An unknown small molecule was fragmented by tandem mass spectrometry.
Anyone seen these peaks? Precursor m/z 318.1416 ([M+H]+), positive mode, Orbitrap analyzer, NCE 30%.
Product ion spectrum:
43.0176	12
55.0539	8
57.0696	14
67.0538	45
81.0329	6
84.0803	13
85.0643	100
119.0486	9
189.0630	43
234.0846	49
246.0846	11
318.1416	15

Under [M+H]+, neutral M equals 318.1416 - 1.0073 = 317.1343 Da.
19 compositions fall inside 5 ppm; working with C14H18F3N3O2 (-2.5 ppm; RDBE 6).
Main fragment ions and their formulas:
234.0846 C9H11F3N3O+, loss of C5H8O
189.0630 C8H8F3N2+, loss of C6H11NO2
85.0643 C5H9O+, loss of C9H10F3N3O
84.0803 C5H10N+, loss of C9H9F3N2O2
67.0538 C5H7+, loss of C9H12F3N3O2
57.0696 C4H9+, loss of C10H10F3N3O2; butyl cation
43.0176 C2H3O+, loss of C12H16F3N3O
Solution: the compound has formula C14H18F3N3O2 and SMILES O=C(Cn1nc(C(F)(F)F)cc1C1CC1)NCC1CCCO1.
